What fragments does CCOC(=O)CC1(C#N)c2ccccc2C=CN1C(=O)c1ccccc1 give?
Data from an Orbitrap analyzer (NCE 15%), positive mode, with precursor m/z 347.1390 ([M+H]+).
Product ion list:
over 30%: 105.033 [C7H5O+] 216.102 [C13H14NO2+] 320.128 [C20H18NO3+]. 5 to 30%: 347.139 [C21H19N2O3+]. up to 5%: 170.060 [C11H8NO+].
